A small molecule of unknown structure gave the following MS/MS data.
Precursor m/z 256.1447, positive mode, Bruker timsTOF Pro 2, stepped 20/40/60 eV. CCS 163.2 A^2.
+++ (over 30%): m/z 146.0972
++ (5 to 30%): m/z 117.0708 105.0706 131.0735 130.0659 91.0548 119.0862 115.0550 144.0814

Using [M+H]+, the arithmetic 256.1447 - 1.0073 gives 255.1374 Da for M.
Mass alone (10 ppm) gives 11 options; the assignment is C15H17N3O, error +1.0 ppm, RDBE 9.
Observed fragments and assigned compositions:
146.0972 C10H12N+, loss of C5H6N2O
144.0814 C10H10N+, loss of C5H8N2O
131.0735 C9H9N+, loss of C6H9N2O
130.0659 C9H8N+, loss of C6H10N2O
119.0862 C9H11+, loss of C6H7N3O
117.0708 C9H9+, loss of C6H9N3O
115.0550 C9H7+, loss of C6H11N3O
105.0706 C8H9+, loss of C7H9N3O
91.0548 C7H7+, loss of C8H11N3O; benzyl/tropylium
Everything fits c1ccc2c(c1)CCN(Cc1nnc(C3CC3)o1)C2, a C15H17N3O molecule.
